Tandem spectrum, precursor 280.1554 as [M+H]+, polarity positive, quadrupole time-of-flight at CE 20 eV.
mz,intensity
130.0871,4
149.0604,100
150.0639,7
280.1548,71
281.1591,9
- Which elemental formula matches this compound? C15H21NO4
- Which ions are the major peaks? 149.0604 C9H9O2+; 130.0871 C6H12NO2+
- In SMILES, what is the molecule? COC1CC(CO)N(Cc2cccc3c2OCCO3)C1
